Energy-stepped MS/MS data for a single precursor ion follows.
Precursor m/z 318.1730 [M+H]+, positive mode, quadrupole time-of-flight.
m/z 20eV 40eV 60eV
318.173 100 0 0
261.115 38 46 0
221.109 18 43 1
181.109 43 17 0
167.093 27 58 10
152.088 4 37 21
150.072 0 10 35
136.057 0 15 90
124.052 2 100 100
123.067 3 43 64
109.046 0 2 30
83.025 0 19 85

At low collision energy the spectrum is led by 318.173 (C16H21FN5O+); at high energy, 124.052 (C5H6N3O+) takes over.
Neutral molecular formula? C16H20FN5O. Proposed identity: 1-(1,3-dimethyl-1H-1,2,4-triazole-5-carbonyl)-4-(3-fluorophenyl)-2-methylpiperazine. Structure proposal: Cc1nc(C(=O)N2CCN(c3cccc(F)c3)CC2C)n(C)n1.
